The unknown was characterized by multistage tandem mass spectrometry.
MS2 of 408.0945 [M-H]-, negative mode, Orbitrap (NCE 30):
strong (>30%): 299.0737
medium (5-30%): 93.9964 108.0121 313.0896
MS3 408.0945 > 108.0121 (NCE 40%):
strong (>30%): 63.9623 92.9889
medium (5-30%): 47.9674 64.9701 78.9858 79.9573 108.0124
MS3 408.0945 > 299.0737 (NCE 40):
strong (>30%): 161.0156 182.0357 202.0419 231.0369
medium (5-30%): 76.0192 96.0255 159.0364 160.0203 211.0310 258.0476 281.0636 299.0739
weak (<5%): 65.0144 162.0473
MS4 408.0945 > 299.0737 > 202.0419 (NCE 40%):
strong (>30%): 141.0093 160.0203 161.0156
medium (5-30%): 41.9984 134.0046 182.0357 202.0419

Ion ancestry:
C17H16F2N5O3S- -(C15H10F2N4O)-> C2H6NO2S-
1. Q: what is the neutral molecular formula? C17H17F2N5O3S
2. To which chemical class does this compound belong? Benzene and substituted derivatives / Anilides
3. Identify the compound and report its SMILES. CN1C(N)=NC(C)(c2cc(NC(=O)c3ccc(F)cn3)ccc2F)CS1(=O)=O
4. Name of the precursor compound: Verubecestat
